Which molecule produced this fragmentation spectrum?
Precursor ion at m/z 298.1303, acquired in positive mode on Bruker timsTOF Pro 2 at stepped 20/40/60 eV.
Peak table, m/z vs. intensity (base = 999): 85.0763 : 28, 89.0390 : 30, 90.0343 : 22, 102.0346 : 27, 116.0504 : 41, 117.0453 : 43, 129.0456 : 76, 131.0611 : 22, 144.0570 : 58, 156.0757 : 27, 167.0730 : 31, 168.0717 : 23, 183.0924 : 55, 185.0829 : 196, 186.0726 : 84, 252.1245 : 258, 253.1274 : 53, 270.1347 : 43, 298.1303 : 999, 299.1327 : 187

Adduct [M+H]+ -> M = 298.1303 - 1.0073 = 297.1230 Da
Against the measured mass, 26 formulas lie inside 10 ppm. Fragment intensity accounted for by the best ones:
C15H15N5O2 +1.5 ppm, 73%
C13H20N3O3P -4.1 ppm, 71%
C14H20ClN3O2 -4.6 ppm, 58%
C13H14F3N5 +9.7 ppm, 61%
C15H15N5O2 accounts for the largest share of fragment intensity and is selected (+1.5 ppm, RDBE 11).
How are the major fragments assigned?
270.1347 C14H16N5O+, loss of carbon monoxide (CO)
252.1245 C14H14N5+, loss of formic acid (or H2O + CO) (CH2O2)
185.0829 C10H9N4+, loss of C5H7NO2
Which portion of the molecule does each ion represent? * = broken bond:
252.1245 *C1CCCN1c1nn2c(C)nnc2c2ccccc12
185.0829 *c1nn2c(C)nnc2c2ccccc12
The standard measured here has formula C15H15N5O2 and structure Cc1nnc2c3ccccc3c(N3CCCC3C(=O)O)nn12.
